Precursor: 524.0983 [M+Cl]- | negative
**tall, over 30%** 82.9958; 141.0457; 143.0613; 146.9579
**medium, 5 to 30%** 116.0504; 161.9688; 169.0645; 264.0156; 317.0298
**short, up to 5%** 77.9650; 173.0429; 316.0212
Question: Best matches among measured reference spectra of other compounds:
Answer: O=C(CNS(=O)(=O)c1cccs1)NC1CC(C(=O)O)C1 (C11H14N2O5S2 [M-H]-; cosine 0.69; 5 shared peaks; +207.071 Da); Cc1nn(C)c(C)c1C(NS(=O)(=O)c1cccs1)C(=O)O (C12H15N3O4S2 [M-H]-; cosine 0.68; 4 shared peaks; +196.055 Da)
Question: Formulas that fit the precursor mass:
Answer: C25H23N5O2S2 (-0.9 ppm), C20H23F3N3O6P (+2.5 ppm), C22H24FN5O3S2 (-3.2 ppm); 189 CHNOPSFCl formulas within 5 ppm
Question: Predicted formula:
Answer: C25H23N5O2S2
Question: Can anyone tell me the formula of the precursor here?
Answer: C25H23ClN5O2S2-
Question: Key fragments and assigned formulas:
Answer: 264.0156 C12H10NO2S2-; 169.0645 C10H7N3-; 161.9688 C4H4NO2S2-; 146.9579 C4H3O2S2-; 143.0613 C9H7N2-; 141.0457 C9H5N2-; 116.0504 C8H6N-; 82.9958 C4H3S-
Question: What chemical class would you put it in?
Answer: Benzodiazepines / 1,4-benzodiazepines
Question: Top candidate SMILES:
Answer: N#Cc1ccc2c(c1)CN(S(=O)(=O)c1cccs1)C(Cc1ccccc1)CN2Cc1cnc[nH]1
Question: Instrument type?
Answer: Orbitrap ID-X
Question: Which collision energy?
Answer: NCE 60
